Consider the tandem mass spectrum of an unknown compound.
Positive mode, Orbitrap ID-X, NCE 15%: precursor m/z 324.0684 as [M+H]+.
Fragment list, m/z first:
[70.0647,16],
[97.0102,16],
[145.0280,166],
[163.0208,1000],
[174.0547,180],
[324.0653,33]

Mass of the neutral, [M+H]+ basis: 324.0684 - 1.0073 = 323.0611 Da
Taking C18H13NO3S from the 36 candidates at 5 ppm (-1.5 ppm error, RDBE 13).
Explained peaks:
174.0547 C10H8NO2+, loss of C8H6OS
163.0208 C9H7OS+, loss of C9H7NO2
145.0280 C9H5O2+, loss of C9H9NOS
Result: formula C18H13NO3S, SMILES O=C(NCc1cc(-c2ccco2)cs1)c1cc2ccccc2o1
